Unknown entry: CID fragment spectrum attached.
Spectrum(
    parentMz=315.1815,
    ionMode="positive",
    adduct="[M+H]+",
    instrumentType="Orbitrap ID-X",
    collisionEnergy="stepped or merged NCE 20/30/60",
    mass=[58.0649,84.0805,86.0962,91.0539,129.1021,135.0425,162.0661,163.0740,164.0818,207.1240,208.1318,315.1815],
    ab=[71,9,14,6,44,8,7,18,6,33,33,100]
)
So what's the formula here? C17H22N4O2
Enter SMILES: Cc1ccc(OCc2nc(C#N)c(NCCCN(C)C)o2)cc1
